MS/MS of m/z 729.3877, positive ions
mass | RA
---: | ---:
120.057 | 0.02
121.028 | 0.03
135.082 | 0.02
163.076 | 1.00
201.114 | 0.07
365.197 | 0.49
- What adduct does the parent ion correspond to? [2M+H]+
- Formula: C21H24N4O2
- SMILES: CCCOc1cccc(C(=O)N2CCC(c3nnc4ccccn34)CC2)c1
- Instrument: Bruker timsTOF Pro 2
- Energy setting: 60 eV
- CCS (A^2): 270.6
